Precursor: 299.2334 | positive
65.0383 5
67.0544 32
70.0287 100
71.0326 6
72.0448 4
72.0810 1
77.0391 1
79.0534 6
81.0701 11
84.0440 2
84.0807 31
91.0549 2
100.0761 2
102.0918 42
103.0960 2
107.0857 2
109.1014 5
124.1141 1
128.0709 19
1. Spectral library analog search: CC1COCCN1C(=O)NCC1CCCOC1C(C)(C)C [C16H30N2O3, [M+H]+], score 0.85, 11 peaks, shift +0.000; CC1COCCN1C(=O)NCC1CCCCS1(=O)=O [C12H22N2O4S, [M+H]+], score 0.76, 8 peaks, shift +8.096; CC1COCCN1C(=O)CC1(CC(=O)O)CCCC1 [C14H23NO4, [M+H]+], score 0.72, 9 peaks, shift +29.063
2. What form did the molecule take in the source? [M+H]+
3. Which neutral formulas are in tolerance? C16H30N2O3 (+1.6 ppm), C14H27FN6 (-6.7 ppm), C14H29F3N2O (+9.8 ppm); 5 CHNOPSFCl formulas within 10 ppm
4. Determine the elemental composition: C16H30N2O3
5. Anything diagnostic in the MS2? 100.0761 = methylene-morpholinium
6. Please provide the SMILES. C1C(C)OCCN1C(=O)NCCC(OCC)C1CCCC1
7. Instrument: Bruker timsTOF Pro 2
8. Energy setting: 60 eV
9. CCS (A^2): 175.3
